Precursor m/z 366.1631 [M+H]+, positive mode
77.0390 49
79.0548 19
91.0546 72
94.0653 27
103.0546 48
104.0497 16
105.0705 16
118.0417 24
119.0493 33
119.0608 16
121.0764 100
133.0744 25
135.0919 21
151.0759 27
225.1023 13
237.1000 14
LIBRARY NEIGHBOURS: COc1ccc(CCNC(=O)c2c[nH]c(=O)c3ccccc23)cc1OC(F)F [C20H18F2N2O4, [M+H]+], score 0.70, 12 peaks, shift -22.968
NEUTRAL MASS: 365.1551
CANDIDATE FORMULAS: C10H23ClF3N7O2 (+1.2 ppm), C18H21F2N3O3 (+2.0 ppm), C15H26Cl2FN5 (+2.4 ppm), C13H21F6N3O2 (+5.6 ppm), C11H18F3N9O2 (+6.2 ppm); 70 CHNOPSFCl formulas within 10 ppm
FORMULA: C18H21F2N3O3
DIAGNOSTIC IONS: 91.0546 = benzyl/tropylium, 77.0390 = phenyl
RDBE: 9
SMILES: COc1ccc(CCNC(=O)C2CCCc3[nH]ncc32)cc1OC(F)F
INSTRUMENT: Bruker timsTOF Pro 2
COLLISION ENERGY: 60 eV
CCS: 175.1
